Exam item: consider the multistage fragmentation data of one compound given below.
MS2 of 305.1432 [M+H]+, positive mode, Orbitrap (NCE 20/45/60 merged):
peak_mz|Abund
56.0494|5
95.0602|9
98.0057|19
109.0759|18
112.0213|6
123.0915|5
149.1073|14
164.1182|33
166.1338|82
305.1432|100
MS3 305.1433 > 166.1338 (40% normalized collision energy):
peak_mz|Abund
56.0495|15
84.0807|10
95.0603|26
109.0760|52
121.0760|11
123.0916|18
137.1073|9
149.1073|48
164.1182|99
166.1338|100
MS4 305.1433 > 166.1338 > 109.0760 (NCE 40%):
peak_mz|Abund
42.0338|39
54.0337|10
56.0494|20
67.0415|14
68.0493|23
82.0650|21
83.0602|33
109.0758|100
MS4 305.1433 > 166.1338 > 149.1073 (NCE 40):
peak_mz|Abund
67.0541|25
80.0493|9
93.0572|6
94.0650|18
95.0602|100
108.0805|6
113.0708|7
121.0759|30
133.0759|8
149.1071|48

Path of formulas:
C15H21N4OS+ -(C6H5NOS)-> C9H16N3+ -(C3H7N)-> C6H9N2+
C15H21N4OS+ -(C6H5NOS)-> C9H16N3+ -(H3N)-> C9H13N2+
Proposed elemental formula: C15H20N4OS. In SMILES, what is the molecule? c1(C)cc(C2CCN(C(=O)CCc3cncs3)CC2)n[nH]1.
